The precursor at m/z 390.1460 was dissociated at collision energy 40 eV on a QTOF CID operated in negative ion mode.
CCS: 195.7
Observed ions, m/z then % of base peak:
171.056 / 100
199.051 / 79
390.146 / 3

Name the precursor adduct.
[M-H]-
Which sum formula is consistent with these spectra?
C22H21N3O4
Give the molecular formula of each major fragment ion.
199.051 C11H7N2O2-; 171.056 C10H7N2O-
Structure, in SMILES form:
O=C(CCc1nc2ccccc2c(=O)[nH]1)N1CCCC1c1ccc2c(c1)OCO2
